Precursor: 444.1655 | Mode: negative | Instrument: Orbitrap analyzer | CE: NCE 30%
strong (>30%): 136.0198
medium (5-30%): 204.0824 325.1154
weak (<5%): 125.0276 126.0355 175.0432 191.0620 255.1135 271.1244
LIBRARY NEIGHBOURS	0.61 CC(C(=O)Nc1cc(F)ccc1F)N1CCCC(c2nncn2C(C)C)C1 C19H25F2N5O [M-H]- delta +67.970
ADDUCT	[M-H]-
CANDIDATE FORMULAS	C22H22F3N5O2 (+0.5 ppm), C18H24N9O3P (-2.7 ppm), C27H27NO3S (+3.6 ppm); 87 CHNOPSFCl formulas within 5 ppm
FORMULA	C22H22F3N5O2
SMILES	CCc1c(C(=O)N(CC)CC(=O)Nc2c(F)cccc2F)nnn1Cc1ccc(F)cc1
